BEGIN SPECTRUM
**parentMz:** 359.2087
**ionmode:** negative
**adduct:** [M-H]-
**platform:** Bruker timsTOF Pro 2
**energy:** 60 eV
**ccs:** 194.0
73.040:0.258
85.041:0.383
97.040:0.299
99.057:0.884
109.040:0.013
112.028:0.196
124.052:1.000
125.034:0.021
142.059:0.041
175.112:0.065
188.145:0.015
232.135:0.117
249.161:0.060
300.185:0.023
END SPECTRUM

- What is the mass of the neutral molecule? 360.2161
- Which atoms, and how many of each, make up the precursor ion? C19H27N4O3-
- Annotated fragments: 232.135 C14H18NO2-, 175.112 C12H15O-, 124.052 C5H6N3O-, 112.028 C4H4N2O2-, 99.057 C4H7N2O-, 97.040 C4H5N2O-, 85.041 C3H5N2O-, 73.040 C2H5N2O-
- What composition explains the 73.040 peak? C2H5N2O-
- The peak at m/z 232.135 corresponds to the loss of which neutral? C5H9N3O
- Predicted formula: C19H28N4O3
- How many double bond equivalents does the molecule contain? 8
- List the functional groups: amide
- Structure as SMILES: Cc1noc(C(C)NC(=O)CNC(=O)CC23CC4CC(CC(C4)C2)C3)n1
- Name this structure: 2-[2-(adamantan-1-yl)acetamido]-N-[1-(3-methyl-1,2,4-oxadiazol-5-yl)ethyl]acetamide
